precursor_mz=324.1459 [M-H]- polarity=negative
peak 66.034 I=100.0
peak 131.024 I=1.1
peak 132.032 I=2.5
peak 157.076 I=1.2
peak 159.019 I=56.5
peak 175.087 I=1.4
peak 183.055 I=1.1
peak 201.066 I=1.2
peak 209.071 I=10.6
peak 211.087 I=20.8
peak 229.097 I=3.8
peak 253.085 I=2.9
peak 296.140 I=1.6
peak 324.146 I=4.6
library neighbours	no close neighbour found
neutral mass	325.1539
candidate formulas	C17H19N5O2 (-2.1 ppm), C14H25F2NO3S (+2.6 ppm), C10H24FN7S2 (+4.0 ppm); 15 CHNOPSFCl formulas within 5 ppm
formula	C17H19N5O2
precursor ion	C17H18N5O2-
fragments	66.034 C4H4N-
groups	amide, benzene ring
smiles	CC(C)n1nnc2ccc(NC(=O)CCn3cccc3)cc2c1=O
instrument	Orbitrap ID-X
collision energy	NCE 45%
